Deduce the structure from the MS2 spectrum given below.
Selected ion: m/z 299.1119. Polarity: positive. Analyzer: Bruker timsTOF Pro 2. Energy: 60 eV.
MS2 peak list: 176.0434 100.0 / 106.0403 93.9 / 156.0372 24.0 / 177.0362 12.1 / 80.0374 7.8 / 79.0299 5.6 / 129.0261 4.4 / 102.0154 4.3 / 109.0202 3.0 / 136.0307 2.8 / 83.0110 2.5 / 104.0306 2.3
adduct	[M+H]+
formula	C13H13F3N4O
smiles	CCN(C(=O)c1ccn(CC(F)(F)F)n1)c1ccncc1
